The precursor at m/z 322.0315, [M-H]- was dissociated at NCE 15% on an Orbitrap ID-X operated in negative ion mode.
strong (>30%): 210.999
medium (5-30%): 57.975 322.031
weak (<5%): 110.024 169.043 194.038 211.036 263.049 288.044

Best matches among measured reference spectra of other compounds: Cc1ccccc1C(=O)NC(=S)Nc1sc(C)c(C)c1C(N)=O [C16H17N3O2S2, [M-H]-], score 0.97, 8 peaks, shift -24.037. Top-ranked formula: C13H13N3O3S2. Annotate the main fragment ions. 210.999 C8H7N2OS2-, 169.043 C7H9N2OS-, 57.975 CNS-. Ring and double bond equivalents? 9. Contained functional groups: amide; furan; thiophene. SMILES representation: Cc1sc(NC(=S)NC(=O)c2ccco2)c(C(N)=O)c1C. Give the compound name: N-[(3-carbamoyl-4,5-dimethylthiophen-2-yl)carbamothioyl]furan-2-carboxamide.
